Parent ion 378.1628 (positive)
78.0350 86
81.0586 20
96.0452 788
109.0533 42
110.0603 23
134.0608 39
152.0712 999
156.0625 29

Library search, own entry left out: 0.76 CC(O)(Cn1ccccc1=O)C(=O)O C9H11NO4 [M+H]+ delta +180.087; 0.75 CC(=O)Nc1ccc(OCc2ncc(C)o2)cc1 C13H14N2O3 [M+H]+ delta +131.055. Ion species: [M+H]+. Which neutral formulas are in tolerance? C19H21F2N3O3 (+1.1 ppm), C14H25ClFN7S (-2.5 ppm), C16H28ClF4NS (-3.1 ppm), C10H25ClFN7O5 (-9.1 ppm); 92 CHNOPSFCl formulas within 10 ppm. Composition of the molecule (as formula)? C19H21F2N3O3. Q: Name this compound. 1-{3-[4-(2,6-difluorophenyl)piperazin-1-yl]-2-hydroxy-2-methyl-3-oxopropyl}-1,2-dihydropyridin-2-one. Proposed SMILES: CC(O)(Cn1ccccc1=O)C(=O)N1CCN(c2c(F)cccc2F)CC1. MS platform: Bruker timsTOF Pro 2. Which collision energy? 60 eV. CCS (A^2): 176.4.
